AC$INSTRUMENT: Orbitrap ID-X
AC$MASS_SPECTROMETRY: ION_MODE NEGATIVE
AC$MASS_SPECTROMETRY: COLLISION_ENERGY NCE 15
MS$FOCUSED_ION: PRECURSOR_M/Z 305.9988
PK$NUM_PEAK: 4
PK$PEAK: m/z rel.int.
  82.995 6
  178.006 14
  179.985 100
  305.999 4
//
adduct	[M-H]-
formula	C14H10ClNO3S
fragments	178.006 C9H5ClNO-; 82.995 C4H3S-
smiles	O=C(CC1(O)C(=O)Nc2ccc(Cl)cc21)c1cccs1
